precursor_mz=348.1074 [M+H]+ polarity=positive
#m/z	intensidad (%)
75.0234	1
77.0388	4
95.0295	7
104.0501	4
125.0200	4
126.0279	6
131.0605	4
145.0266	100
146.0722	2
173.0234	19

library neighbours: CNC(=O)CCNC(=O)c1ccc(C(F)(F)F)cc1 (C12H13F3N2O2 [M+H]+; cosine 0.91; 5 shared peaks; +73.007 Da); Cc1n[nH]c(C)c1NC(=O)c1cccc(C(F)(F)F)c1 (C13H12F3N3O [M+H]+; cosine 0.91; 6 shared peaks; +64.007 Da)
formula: C16H12F3N5O
groups: amide, benzene ring, trifluoromethyl
smiles: Cc1ccc(-n2cnnn2)cc1NC(=O)c1ccc(C(F)(F)F)cc1
instrument: Bruker timsTOF Pro 2
collision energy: 60 eV
ccs: 189.1
